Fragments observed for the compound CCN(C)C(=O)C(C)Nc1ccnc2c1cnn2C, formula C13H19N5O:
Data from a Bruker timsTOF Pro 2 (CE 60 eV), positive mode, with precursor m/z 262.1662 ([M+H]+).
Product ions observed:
133.0642 999
175.0985 708
131.0611 378
105.0453 297
148.0844 240
159.0673 226
118.0437 213
147.0784 176
79.0416 158
80.0495 151
146.0724 137
117.0455 131
119.0481 130
104.0499 126
